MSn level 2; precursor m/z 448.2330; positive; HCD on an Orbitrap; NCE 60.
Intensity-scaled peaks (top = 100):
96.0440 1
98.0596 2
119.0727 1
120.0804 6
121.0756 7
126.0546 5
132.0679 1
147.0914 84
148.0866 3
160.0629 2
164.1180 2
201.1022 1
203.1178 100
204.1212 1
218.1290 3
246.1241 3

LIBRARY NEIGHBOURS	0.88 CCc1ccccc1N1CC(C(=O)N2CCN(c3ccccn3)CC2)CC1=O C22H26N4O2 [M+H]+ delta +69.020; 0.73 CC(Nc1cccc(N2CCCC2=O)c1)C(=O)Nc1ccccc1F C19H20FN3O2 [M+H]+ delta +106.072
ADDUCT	[M+H]+
NEUTRAL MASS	447.2270
FORMULA	C25H29N5O3
PRECURSOR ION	C25H30N5O3+
GROUPS	amide; lactam; benzene ring; pyridine; piperazine
SMILES	CCC(=O)N1CCc2cc(N3CC(C(=O)N4CCN(c5ccccn5)CC4)CC3=O)ccc21
NAME	1-(1-PROPANOYL-2,3-DIHYDRO-1H-INDOL-5-YL)-4-[4-(PYRIDIN-2-YL)PIPERAZINE-1-CARBONYL]PYRROLIDIN-2-ONE
